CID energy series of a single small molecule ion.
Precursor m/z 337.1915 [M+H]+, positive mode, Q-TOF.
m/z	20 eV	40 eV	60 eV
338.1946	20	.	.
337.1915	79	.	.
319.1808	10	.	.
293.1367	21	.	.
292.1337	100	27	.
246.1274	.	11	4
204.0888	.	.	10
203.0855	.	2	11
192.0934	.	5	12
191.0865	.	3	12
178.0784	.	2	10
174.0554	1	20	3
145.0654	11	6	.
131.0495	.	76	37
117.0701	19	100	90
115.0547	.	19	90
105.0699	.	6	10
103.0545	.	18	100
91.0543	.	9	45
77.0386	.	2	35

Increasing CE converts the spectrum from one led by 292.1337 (C19H18NO2+) to one led by 103.0545 (C8H7+).
{"fragments": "319.1808 C21H23N2O+; 292.1337 C19H18NO2+; 246.1274 C18H16N+; 204.0888 C11H12N2O2+; 174.0554 C10H8NO2+; 145.0654 C10H9O+; 131.0495 C9H7O+; 117.0701 C9H9+", "formula": "C21H24N2O2", "smiles": "c1c(CCNC(=O)C2(c3ccccc3)CC2)cccc1C(=O)N(C)C"}
